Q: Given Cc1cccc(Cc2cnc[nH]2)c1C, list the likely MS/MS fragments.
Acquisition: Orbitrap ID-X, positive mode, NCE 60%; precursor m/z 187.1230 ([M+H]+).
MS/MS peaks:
[54.0335, 22]
[81.0443, 100] <C4H5N2+>
